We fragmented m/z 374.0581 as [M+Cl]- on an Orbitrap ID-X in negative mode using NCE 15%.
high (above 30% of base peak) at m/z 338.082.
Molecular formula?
C14H17N3O5S
Any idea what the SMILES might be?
CN(C)S(=O)(=O)c1ccc(C(=O)NC2CCC(=O)NC2=O)cc1
